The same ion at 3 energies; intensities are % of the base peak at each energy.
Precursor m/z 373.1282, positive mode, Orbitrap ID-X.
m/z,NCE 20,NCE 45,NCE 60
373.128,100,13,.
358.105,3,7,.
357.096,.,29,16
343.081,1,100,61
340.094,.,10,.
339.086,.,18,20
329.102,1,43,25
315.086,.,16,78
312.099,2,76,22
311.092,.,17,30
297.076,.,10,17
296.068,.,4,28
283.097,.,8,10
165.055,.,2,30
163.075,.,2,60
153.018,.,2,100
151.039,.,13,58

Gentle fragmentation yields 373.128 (C20H21O7+) as the main ion, while stronger fragmentation makes 153.018 (C7H5O4+) the main ion.
Adduct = [M+H]+
Formula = C20H20O7
Class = Flavonoids / O-methylated flavonoids
Name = Sinensetin
Smiles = COc1ccc(-c2cc(=O)c3c(OC)c(OC)c(OC)cc3o2)cc1OC
Main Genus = Citrus
